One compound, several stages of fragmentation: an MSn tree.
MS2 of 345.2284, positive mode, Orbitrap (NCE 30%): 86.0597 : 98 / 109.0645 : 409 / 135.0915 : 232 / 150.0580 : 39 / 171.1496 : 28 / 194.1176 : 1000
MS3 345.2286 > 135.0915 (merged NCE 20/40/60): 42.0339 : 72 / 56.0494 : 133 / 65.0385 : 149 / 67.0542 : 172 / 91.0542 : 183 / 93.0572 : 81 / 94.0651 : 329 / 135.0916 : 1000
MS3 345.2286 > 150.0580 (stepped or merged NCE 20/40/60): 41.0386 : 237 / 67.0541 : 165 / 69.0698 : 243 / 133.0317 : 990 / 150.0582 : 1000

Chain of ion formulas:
C19H29N4O2+ -(C11H18N2O2)-> C8H11N2+
- Precursor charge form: [M+H]+
- Composition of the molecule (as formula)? C19H28N4O2
- Predicted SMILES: Cn1nc(C2CC2)cc1CNC(=O)C1CCCCC1N1CCCC1=O
